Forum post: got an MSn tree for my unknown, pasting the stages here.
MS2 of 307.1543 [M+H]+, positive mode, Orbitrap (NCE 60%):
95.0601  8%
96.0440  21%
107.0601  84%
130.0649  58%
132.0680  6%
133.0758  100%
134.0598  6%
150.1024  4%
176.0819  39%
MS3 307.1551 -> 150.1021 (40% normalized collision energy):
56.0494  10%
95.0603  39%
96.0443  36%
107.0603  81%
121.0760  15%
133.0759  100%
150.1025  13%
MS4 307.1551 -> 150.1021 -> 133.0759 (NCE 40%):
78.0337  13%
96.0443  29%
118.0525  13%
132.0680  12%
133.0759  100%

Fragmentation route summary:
C18H19N4O+ -(C10H7NO)-> C8H12N3+ -(H3N)-> C8H9N2+
formula	C18H18N4O
smiles	O=C(Cc1c[nH]c2ccccc12)NC1CN(c2ccccn2)C1
name	2-(1H-indol-3-yl)-N-[1-(pyridin-2-yl)azetidin-3-yl]acetamide
